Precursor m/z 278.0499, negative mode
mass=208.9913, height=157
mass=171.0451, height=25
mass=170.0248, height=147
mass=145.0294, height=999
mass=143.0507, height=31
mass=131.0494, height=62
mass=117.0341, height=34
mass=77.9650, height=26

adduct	[M-H]-
candidate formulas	C7H12F3NO7 (+2.1 ppm), C13H13NO4S (+2.3 ppm), C12H16Cl2FNO (-7.6 ppm), C10H17NO4S2 (-9.8 ppm); 33 CHNOPSFCl formulas within 10 ppm
formula	C13H13NO4S
precursor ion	C13H12NO4S-
fragments	208.9913 C9H5O4S-, 145.0294 C9H5O2-, 117.0341 C8H5O-
rdbe	8
smiles	CC1(NS(=O)(=O)c2ccc3oc(=O)ccc3c2)CC1
name	N-(1-methylcyclopropyl)-2-oxo-2H-chromene-6-sulfonamide
instrument	Bruker timsTOF Pro 2
collision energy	40 eV
ccs	168.3
